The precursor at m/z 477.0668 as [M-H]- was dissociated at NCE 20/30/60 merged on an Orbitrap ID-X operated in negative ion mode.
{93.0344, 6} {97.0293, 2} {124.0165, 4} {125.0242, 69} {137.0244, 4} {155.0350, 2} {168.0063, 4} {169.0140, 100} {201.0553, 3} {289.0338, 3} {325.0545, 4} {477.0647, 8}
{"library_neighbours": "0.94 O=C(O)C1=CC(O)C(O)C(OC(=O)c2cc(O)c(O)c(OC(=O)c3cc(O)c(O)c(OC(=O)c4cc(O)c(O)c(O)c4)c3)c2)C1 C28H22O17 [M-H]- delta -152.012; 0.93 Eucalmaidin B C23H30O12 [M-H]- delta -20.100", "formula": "C21H18O13", "fragments": "169.0140 C7H5O5-; 168.0063 C7H4O5-; 125.0242 C6H5O3-; 124.0165 C6H4O3-; 93.0344 C6H5O-", "np_class": "Shikimates and Phenylpropanoids > Phenolic acids (C6-C1)", "smiles": "O=C(O)C1=CC(O)C(OC(=O)c2cc(O)c(O)c(O)c2)C(OC(=O)c2cc(O)c(O)c(O)c2)C1", "name": "3,4-Di-o-galloylshikimicacid"}
